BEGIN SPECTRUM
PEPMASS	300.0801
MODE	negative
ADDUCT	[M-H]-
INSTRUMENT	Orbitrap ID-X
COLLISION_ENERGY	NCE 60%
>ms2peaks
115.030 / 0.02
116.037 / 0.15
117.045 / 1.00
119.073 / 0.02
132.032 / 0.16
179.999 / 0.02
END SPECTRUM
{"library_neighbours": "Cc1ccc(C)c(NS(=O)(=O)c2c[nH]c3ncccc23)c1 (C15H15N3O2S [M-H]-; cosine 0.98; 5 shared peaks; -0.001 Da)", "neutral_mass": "301.0885", "candidate_formulas": "C17H16ClNO2 (+1.4 ppm), C14H17ClFNO3 (-2.4 ppm), C15H15N3O2S (-3.7 ppm), C13H9F2N7 (-4.6 ppm); 21 CHNOPSFCl formulas within 5 ppm", "formula": "C15H15N3O2S", "rdbe": "10", "smiles": "CCc1cccc(NS(=O)(=O)c2c[nH]c3ncccc23)c1"}
